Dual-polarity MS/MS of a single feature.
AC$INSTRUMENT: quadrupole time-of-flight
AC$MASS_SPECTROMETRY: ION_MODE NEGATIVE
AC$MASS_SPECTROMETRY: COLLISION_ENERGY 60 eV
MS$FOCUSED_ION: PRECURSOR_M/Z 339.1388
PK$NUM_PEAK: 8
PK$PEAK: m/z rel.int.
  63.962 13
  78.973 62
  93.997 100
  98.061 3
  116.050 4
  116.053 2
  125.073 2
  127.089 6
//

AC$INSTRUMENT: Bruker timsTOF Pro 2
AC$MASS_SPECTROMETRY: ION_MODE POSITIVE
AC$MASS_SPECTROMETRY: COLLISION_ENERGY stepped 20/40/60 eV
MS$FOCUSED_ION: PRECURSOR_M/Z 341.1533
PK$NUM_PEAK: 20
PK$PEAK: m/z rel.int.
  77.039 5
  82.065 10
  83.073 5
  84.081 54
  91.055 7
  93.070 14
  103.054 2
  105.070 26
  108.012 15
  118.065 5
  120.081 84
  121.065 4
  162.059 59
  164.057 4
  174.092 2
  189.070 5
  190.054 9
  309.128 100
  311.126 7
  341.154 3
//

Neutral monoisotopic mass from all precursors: 340.1461 from 339.1388 as [M-H]-; 340.1460 from 341.1533 as [M+H]+.
Anyone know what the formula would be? C16H24N2O4S. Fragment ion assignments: from the [M-H]- precursor, 127.089 C6H11N2O-, 116.050 C8H6N-, 93.997 CH4NO2S-, 78.973 HNO2S-, 63.962 O2S-. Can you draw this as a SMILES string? O(C)Cc1ccccc1CNC(=O)C1CCN(S(C)(=O)=O)CC1. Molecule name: 1-methanesulfonyl-N-{[2-(methoxymethyl)phenyl]methyl}piperidine-4-carboxamide.
